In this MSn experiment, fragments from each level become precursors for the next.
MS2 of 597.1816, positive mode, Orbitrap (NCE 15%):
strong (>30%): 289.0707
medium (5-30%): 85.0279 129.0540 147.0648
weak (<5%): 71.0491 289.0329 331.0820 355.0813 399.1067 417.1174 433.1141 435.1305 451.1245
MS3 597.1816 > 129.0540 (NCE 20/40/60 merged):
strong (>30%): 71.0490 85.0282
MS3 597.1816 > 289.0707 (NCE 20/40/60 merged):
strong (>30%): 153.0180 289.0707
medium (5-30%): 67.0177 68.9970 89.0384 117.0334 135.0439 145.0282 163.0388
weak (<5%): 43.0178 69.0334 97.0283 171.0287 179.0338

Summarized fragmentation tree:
C27H33O15+ -(C21H24O12)-> C6H9O3+
C27H33O15+ -(C12H20O9)-> C15H13O6+
1. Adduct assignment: [M+H]+
2. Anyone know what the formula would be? C27H32O15
3. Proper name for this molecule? Neoeriocitrin
4. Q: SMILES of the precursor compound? CC1OC(OC2C(Oc3cc(O)c4c(c3)OC(c3ccc(O)c(O)c3)CC4=O)OC(CO)C(O)C2O)C(O)C(O)C1O
